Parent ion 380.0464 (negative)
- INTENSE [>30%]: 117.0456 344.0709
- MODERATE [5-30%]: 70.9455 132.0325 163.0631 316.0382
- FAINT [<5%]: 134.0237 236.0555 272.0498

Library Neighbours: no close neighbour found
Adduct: [M+Cl]-
Formula: C16H15N3O4S
Fragments: 344.0709 C16H14N3O4S-, 272.0498 C13H10N3O2S-, 117.0456 C7H5N2-
Groups: ester; aniline nitrogen; sulfonamide; benzene ring; pyridine
Smiles: CCOC(=O)c1ccc(NS(=O)(=O)c2c[nH]c3ncccc23)cc1
Instrument: Orbitrap ID-X, MSn scans merged into one pseudo-MS2
Collision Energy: merged NCE 20/30/40/60
